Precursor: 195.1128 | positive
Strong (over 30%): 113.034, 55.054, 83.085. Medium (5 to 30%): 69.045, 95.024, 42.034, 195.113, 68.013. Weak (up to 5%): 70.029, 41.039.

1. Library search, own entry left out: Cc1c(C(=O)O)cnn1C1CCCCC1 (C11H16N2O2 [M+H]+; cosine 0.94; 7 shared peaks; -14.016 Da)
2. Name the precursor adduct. [M+H]+
3. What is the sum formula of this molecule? C10H14N2O2
4. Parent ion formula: C10H15N2O2+
5. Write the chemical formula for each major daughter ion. 113.034 C4H5N2O2+, 95.024 C4H3N2O+, 83.085 C6H11+, 69.045 C3H5N2+, 55.054 C4H7+
6. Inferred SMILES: O=C(O)c1cnn(C2CCCCC2)c1
7. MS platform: Orbitrap ID-X, MSn scans merged into one pseudo-MS2
8. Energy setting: NCE 20/30/40/60 merged
